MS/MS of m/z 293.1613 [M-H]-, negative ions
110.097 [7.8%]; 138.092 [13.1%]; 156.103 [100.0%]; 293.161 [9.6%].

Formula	C14H22N4O3
Smiles	C(=O)(O)CCC1CCCCN1C(=O)NCc1cn[nH]c1C
Instrument	Orbitrap ID-X, MSn scans merged into one pseudo-MS2
Collision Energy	merged NCE 15/20/40/60
